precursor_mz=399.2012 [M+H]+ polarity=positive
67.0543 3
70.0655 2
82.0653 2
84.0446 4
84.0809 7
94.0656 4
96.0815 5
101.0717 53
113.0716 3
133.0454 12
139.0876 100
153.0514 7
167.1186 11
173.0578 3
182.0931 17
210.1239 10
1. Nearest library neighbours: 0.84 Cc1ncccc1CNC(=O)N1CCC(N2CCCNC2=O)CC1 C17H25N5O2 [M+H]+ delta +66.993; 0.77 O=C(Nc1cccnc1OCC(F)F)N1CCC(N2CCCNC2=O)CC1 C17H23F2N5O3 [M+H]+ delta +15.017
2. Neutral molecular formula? C19H25F3N4O2
3. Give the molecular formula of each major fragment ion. 210.1239 C10H16N3O2+; 182.0931 C8H12N3O2+; 153.0514 C9H7F2+; 101.0717 C4H9N2O+; 96.0815 C6H10N+; 94.0656 C6H8N+; 84.0809 C5H10N+; 84.0446 C4H6NO+
4. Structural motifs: urea; benzene ring; piperidine; trifluoromethyl
5. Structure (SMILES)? O=C(NCc1ccccc1CC(F)(F)F)N1CCC(N2CCCNC2=O)CC1
6. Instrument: Bruker timsTOF Pro 2
7. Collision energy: 60 eV
8. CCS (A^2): 187.5
